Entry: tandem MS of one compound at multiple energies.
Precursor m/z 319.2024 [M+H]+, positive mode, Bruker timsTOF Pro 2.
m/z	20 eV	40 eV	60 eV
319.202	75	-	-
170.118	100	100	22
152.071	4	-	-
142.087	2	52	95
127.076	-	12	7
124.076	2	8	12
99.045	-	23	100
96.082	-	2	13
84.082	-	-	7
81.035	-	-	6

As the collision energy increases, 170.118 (C9H16NO2+) gives way to 99.045 (C5H7O2+) as the dominant ion.
Q: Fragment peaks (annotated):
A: 170.118 C9H16NO2+; 142.087 C7H12NO2+; 127.076 C7H11O2+; 124.076 C7H10NO+; 99.045 C5H7O2+; 96.082 C6H10N+
Q: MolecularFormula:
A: C18H26N2O3
Q: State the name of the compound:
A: ethyl 1-{[(3,5-dimethylphenyl)carbamoyl]methyl}piperidine-3-carboxylate
Q: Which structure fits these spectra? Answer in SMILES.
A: CCOC(=O)C1CCCN(CC(=O)Nc2cc(C)cc(C)c2)C1
